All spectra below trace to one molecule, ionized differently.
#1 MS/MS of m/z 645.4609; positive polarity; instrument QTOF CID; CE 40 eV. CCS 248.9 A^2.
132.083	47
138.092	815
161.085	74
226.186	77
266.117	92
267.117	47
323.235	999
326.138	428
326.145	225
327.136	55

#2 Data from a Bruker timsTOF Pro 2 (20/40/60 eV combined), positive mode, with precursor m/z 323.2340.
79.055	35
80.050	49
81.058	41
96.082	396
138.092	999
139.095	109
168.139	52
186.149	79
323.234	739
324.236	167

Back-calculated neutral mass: 322.2268 from 645.4609 as [2M+H]+, 322.2267 from 323.2340 as [M+H]+.
{"formula": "C18H30N2O3", "fragments": "from the [2M+H]+ precursor, 323.235 C18H31N2O3+, 138.092 C8H12NO+", "name": "2-cyclooctyl-N-[2-(3,5-dimethyl-1,2-oxazol-4-yl)propan-2-yl]-2-hydroxyacetamide", "smiles": "Cc1noc(C)c1C(C)(C)NC(=O)C(O)C1CCCCCCC1"}
